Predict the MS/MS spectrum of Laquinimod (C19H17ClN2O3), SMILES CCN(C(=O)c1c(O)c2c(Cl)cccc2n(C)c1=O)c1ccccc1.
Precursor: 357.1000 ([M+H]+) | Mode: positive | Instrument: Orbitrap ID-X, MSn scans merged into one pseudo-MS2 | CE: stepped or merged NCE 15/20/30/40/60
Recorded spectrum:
(51.0229) 7, (65.0385) 5, (66.0463) 12, (89.0385) 21 = C7H5+, (93.0572) 67 = C6H7N+, (94.0650) 33 = C6H8N+, (95.0491) 10, (116.0494) 36 = C8H6N+, (122.0961) 100 = C8H12N+, (140.0262) 7, (144.0444) 24 = C9H6NO+, (168.0211) 6 = C8H7ClNO+, (200.0342) 13 = C11H6NO3+, (218.0448) 5, (236.0108) 53 = C11H7ClNO3+, (254.0212) 77
